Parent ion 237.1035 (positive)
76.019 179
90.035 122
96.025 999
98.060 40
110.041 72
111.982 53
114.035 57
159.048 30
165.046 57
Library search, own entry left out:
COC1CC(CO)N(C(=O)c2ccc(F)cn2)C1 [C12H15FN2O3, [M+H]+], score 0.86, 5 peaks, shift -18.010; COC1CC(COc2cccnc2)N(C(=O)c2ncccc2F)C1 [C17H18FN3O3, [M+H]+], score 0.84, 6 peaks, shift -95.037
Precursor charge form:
[M+H-CH3OH]+
Chemical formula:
C13H17FN2O3
Substructures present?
amide, methoxy, pyridine, pyrrolidine, aryl fluoride
Resolved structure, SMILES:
COCC1CC(OC)CN1C(=O)c1ccc(F)cn1
Instrument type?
Bruker timsTOF Pro 2
Collision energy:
60 eV
Collision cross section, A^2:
145.2
